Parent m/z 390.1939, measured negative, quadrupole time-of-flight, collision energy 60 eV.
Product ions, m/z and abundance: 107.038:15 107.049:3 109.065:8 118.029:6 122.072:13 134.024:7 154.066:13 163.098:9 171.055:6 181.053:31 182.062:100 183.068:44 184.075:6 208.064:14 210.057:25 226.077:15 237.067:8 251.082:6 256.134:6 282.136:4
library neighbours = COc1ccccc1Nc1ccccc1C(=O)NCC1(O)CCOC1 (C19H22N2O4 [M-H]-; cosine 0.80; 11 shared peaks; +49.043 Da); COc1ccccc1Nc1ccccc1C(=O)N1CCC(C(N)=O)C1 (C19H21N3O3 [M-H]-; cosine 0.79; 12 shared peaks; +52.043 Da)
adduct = [M-H]-
formula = C22H25N5O2
fragments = 210.057 C13H8NO2-; 182.062 C12H8NO-; 163.098 C8H11N4-; 154.066 C11H8N-; 122.072 C6H8N3-
smiles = CCc1nc2n(n1)CC(NC(=O)c1ccccc1Nc1ccc(OC)cc1)CC2
